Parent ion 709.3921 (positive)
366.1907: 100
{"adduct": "[2M+Na]+", "neutral_mass": "343.2008", "formula": "C18H25N5O2", "instrument": "Bruker timsTOF Pro 2", "collision_energy": "stepped 20/40/60 eV", "ccs": "271.9"}
